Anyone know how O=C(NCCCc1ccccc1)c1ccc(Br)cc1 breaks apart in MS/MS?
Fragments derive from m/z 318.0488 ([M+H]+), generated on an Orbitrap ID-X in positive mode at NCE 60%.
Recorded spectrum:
91.0538	64 C7H7+
94.0409	6
172.9595	15
182.9438	100 C7H4BrO+
